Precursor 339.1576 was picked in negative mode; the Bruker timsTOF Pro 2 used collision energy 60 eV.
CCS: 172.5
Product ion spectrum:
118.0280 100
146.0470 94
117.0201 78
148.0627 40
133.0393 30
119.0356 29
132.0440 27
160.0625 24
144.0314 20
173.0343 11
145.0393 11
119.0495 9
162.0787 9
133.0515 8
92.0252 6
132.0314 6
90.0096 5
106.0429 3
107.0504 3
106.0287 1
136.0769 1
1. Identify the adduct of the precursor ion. [M-H]-
2. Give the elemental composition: C17H20N6O2
3. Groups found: amide; methoxy; aniline nitrogen; benzene ring; imidazole; pyrimidine
4. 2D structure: COc1ccccc1CCNC(=O)CN(C)c1ncnc2nc[nH]c12
